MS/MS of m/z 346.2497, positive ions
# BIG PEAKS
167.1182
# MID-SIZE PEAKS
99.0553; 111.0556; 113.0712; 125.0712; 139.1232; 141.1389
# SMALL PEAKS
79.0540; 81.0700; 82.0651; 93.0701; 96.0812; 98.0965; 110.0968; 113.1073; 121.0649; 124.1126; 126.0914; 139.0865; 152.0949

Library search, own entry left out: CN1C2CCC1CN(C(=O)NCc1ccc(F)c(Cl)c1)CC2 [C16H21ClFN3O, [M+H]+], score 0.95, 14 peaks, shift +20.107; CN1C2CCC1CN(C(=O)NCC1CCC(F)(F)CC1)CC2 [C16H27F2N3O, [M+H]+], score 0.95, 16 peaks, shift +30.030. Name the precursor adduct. [M+H]+. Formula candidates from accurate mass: C13H31N9S (+0.3 ppm), C20H31N3O2 (+2.3 ppm), C18H36NO3P (-2.5 ppm), C10H29F2N9O2 (+3.5 ppm), C17H35N3O2S (-7.5 ppm); 14 CHNOPSFCl formulas within 10 ppm. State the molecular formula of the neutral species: C20H31N3O2. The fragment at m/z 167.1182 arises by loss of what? C11H17NO. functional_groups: tertiary amine; urea; benzene ring; pyrrolidine. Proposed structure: c1cc(CCNC(=O)N2CCC3CCC(C2)N3C)ccc1OC(C)C. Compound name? 9-methyl-N-{2-[4-(propan-2-yloxy)phenyl]ethyl}-3,9-diazabicyclo[4.2.1]nonane-3-carboxamide. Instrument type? Bruker timsTOF Pro 2. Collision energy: 40 eV. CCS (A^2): 180.7.
